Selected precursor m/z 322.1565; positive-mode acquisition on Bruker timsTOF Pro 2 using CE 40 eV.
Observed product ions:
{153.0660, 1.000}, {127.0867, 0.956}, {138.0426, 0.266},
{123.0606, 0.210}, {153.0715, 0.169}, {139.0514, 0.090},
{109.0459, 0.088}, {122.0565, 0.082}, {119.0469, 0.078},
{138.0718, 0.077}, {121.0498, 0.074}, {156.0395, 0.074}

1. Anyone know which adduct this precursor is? [M+H]+
2. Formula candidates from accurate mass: C16H20FN3O3 (+1.1 ppm), C14H25FNO4P (-4.0 ppm), C10H21FN7O2P (+4.3 ppm); 32 CHNOPSFCl formulas within 10 ppm
3. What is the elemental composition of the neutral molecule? C16H20FN3O3
4. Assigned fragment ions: 153.0660 C7H9N2O2+, 138.0426 C6H6N2O2+, 127.0867 C6H11N2O+
5. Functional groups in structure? amide, methoxy, benzene ring, pyrazole, aryl fluoride
6. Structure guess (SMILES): COCc1ccc(CNC(=O)c2c(C)nn(C)c2OC)cc1F
7. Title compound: N-{[3-fluoro-4-(methoxymethyl)phenyl]methyl}-5-methoxy-1,3-dimethyl-1H-pyrazole-4-carboxamide
